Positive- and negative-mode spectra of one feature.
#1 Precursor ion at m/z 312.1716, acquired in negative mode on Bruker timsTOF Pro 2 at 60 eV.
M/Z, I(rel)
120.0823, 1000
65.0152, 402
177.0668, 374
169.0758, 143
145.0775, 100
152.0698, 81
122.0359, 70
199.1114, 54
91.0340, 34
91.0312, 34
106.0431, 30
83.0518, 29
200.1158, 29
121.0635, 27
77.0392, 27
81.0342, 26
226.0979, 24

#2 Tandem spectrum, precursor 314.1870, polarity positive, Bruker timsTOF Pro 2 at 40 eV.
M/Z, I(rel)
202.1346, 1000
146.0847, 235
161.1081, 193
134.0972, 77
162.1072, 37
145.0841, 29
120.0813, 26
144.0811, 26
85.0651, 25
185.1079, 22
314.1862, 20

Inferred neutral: 313.1789 from 312.1716 as [M-H]-; 313.1797 from 314.1870 as [M+H]+
Identify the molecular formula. C18H23N3O2
Peak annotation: from the [M-H]- precursor, 177.0668 C9H9N2O2-; 169.0758 C11H9N2-; 122.0359 C5H4N3O-
Output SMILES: c1c(C)cc(C)cc1-n1nc(C)cc1NC(=O)C1CCOCC1
